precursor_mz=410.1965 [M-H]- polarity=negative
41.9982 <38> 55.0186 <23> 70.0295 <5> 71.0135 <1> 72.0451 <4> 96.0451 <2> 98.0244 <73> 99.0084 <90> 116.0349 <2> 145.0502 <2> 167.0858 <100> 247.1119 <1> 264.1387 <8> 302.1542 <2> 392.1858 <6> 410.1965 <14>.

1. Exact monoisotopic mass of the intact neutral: 411.2046
2. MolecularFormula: C24H29NO5
3. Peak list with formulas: 392.1858 C24H26NO4-; 264.1387 C18H18NO-; 167.0858 C13H11-; 99.0084 C4H3O3-; 98.0244 C4H4NO2-; 70.0295 C3H4NO-; 55.0186 C3H3O-; 41.9982 CNO-
4. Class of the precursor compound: Benzenoids > Benzene and substituted derivatives > Biphenyls and derivatives
5. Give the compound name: Sacubitril
6. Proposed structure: CCOC(=O)C(C)CC(Cc1ccc(-c2ccccc2)cc1)NC(=O)CCC(=O)O
7. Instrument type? Orbitrap ID-X, MSn scans merged into one pseudo-MS2
8. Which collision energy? merged NCE 20/30/40/60
